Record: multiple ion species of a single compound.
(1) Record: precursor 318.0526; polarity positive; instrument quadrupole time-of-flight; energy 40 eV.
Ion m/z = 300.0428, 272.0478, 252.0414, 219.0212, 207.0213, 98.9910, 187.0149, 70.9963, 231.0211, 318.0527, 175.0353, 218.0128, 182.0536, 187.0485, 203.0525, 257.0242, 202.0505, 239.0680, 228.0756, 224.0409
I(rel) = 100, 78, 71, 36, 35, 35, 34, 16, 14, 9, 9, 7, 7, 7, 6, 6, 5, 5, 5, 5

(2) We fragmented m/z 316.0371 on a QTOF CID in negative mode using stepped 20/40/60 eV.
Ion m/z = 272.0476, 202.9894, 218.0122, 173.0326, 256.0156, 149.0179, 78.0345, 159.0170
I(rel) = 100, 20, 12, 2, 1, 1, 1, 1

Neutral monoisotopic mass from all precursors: 317.0453 from 318.0526 as [M+H]+; 317.0444 from 316.0371 as [M-H]-.
1. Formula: C12H10F3N3O2S
2. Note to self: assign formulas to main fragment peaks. from the [M+H]+ precursor, 300.0428 C12H9F3N3OS+; 272.0478 C11H9F3N3S+; 231.0211 C11H7N2O2S+; 219.0212 C10H7N2O2S+
3. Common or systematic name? 5-methyl-2-{2-[1-methyl-3-(trifluoromethyl)-1H-pyrazol-5-yl]ethenyl}-1,3-thiazole-4-carboxylic acid
4. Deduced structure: Cc1sc(C=Cc2cc(C(F)(F)F)nn2C)nc1C(=O)O
